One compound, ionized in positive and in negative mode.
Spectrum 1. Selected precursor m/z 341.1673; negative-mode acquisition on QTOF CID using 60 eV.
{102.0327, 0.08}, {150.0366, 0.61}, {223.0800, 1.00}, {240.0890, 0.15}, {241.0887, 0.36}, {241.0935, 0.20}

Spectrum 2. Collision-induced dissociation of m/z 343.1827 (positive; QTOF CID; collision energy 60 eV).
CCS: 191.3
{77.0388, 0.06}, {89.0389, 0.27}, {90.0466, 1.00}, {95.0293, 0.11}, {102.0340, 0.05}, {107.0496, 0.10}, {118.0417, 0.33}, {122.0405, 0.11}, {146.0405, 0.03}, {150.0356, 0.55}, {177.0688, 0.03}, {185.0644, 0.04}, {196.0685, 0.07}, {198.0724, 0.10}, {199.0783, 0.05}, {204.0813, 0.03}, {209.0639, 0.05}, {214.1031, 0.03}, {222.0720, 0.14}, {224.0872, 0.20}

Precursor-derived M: 342.1746 from 341.1673 as [M-H]-; 342.1754 from 343.1827 as [M+H]+.
1. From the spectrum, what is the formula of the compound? C20H23FN2O2
2. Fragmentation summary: from the [M-H]- precursor, 223.0800 C15H10FN-; 150.0366 C8H5FNO-
3. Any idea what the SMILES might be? CC1CN(Cc2ccc(C(=O)Nc3cc(F)ccc3C)cc2)CCO1
